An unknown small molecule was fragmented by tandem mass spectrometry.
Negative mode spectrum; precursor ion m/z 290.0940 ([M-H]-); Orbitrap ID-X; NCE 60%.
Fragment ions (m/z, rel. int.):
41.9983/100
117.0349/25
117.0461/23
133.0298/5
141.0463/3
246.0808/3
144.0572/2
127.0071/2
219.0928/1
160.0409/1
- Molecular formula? C17H13N3O2
- Substructures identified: amide; benzene ring; furan; imidazole
- Inferred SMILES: O=C(NCc1nc2ccccc2[nH]1)c1coc2ccccc12
